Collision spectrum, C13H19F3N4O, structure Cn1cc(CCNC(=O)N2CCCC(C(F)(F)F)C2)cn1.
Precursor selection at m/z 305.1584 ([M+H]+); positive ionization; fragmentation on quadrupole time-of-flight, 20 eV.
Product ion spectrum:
Low abundance (up to 5%) at m/z 137.0582 [C6H8F3+]; 117.0519 [C6H7F2+].
Less abundant (5 to 30%) at m/z 152.0827 [C7H10N3O+]; 109.0769.
Abundant (over 30%) at m/z 305.1589 [C13H20F3N4O+]; 180.0638 [C7H9F3NO+]; 154.0849 [C6H11F3N+].
